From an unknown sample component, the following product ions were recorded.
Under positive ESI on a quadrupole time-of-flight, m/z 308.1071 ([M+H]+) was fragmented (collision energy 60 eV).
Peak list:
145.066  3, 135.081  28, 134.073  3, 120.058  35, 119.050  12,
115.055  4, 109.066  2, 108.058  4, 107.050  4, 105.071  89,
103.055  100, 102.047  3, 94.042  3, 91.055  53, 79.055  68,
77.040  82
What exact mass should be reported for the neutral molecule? 307.0991. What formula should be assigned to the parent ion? C14H18N3O3S+. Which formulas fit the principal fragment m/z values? 105.071 C8H9+, 103.055 C8H7+, 77.040 C6H5+. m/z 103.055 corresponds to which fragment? C8H7+. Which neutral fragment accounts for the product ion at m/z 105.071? C6H9N3O3S. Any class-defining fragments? 107.050 = hydroxybenzyl, 91.055 = benzyl/tropylium, 77.040 = phenyl. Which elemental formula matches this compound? C14H17N3O3S. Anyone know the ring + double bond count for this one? 8. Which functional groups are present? methoxy; benzene ring. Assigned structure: COc1ccc(CCS(=O)(=O)c2nncn2C2CC2)cc1.
